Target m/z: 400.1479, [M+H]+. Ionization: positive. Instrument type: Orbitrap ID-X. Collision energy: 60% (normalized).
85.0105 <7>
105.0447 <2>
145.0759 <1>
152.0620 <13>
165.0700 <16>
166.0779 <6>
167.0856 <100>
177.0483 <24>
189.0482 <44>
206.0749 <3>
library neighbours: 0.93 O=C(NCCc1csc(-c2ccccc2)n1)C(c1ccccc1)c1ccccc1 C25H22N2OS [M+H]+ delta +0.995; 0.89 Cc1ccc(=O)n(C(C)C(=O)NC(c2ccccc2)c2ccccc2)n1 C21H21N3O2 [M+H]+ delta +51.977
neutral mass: 399.1405
candidate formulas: C24H21N3OS (+0.2 ppm), C13H26FN5O4S2 (-1.0 ppm), C12H21F3N7O3P (+2.7 ppm); 68 CHNOPSFCl formulas within 5 ppm
formula: C24H21N3OS
fragments: 189.0482 C10H9N2S+, 177.0483 C9H9N2S+, 167.0856 C13H11+, 166.0779 C13H10+, 165.0700 C13H9+
class: Benzenoids > Benzene and substituted derivatives > Diphenylmethanes
smiles: O=C(NCCc1csc(-c2ccccn2)n1)C(c1ccccc1)c1ccccc1
